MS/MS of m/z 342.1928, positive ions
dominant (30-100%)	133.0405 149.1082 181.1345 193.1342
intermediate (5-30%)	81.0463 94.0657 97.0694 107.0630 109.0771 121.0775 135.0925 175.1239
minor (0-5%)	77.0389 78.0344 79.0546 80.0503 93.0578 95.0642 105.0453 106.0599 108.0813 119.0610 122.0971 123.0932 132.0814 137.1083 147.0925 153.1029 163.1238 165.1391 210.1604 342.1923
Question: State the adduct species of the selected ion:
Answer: [M+H]+
Question: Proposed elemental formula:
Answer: C18H23N5O2
Question: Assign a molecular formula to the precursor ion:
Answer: C18H24N5O2+
Question: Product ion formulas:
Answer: 193.1342 C11H17N2O+, 181.1345 C10H17N2O+, 149.1082 C9H13N2+, 133.0405 C7H5N2O+, 109.0771 C6H9N2+
Question: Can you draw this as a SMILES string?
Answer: CCn1cc(C2OCCCC2CNC(=O)c2cc(C#N)[nH]c2C)cn1
Question: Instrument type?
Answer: Bruker timsTOF Pro 2
Question: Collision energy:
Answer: stepped 20/40/60 eV
Question: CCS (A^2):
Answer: 192.9
